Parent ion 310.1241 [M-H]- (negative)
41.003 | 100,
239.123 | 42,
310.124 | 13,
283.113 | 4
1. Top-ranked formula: C14H21N3O3S
2. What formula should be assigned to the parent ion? C14H20N3O3S-
3. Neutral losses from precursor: CHN (hydrogen cyanide) to 283.113
4. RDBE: 6
5. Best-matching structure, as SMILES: O=C(NCC1(N2CCOCC2)CCSCC1)c1ccno1
6. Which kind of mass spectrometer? Orbitrap ID-X
7. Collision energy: NCE 30
